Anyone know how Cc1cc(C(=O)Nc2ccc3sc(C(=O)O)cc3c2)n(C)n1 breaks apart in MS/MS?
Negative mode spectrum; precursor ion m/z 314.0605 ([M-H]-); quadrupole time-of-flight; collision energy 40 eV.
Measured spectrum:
130.9925 3
130.9963 10
147.0140 6
174.0016 100
174.9861 2
217.9885 3
270.0710 16
314.0584 3
Ion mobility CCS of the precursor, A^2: 267.6
